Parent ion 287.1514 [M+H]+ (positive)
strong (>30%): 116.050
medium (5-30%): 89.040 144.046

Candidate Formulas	C9H24Cl2N6 (+0.6 ppm), C13H23N2O3P (-1.8 ppm), C15H18N4O2 (+4.0 ppm), C11H23FO7 (+4.7 ppm), C10H16F2N8 (-8.7 ppm); 23 CHNOPSFCl formulas within 10 ppm
Formula	C15H18N4O2
Precursor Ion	C15H19N4O2+
Fragments	144.046 C9H6NO+, 116.050 C8H6N+
Smiles	NC(=O)CN1CCN(C(=O)c2ccc3cc[nH]c3c2)CC1
Instrument	Bruker timsTOF Pro 2
Collision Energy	60 eV
Ccs	174.7
